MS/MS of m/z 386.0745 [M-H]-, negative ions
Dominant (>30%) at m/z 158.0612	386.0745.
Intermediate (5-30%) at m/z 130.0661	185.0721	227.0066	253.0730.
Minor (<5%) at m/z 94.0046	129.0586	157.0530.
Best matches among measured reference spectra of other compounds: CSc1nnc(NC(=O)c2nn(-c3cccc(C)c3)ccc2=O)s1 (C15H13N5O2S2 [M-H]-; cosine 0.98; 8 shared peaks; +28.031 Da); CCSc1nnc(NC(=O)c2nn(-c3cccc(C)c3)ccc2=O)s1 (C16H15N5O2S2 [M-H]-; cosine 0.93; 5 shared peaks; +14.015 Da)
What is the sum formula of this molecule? C17H17N5O2S2
Assign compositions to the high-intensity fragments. 185.0721 C11H9N2O-
In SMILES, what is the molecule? CCCSc1nnc(NC(=O)c2nn(-c3cccc(C)c3)ccc2=O)s1
Exam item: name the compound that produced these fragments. 1-(3-methylphenyl)-4-oxo-N-[5-(propylsulfanyl)-1,3,4-thiadiazol-2-yl]-1,4-dihydropyridazine-3-carboxamide
Instrument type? Bruker timsTOF Pro 2
Collision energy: stepped 20/40/60 eV
Collision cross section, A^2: 205.5
